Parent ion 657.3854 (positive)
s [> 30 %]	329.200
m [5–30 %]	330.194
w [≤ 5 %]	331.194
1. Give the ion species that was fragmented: [2M+H]+
2. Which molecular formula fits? C18H24N4O2
3. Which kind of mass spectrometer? Bruker timsTOF Pro 2
4. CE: 20 eV
